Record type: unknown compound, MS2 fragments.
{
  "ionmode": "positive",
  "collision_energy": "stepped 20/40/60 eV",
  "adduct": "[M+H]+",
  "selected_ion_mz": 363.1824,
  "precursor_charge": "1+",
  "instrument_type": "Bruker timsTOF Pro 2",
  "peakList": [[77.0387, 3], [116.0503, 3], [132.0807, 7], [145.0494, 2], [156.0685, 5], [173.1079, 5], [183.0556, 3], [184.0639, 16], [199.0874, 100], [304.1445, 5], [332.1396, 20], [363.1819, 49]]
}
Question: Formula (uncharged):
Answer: C21H22N4O2
Question: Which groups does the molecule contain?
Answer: amide; benzene ring; pyrazole
Question: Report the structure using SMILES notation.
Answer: c1cccc(-n2ncc(C(=O)Nc3ccc(CC(=O)NC)cc3)c2CC)c1
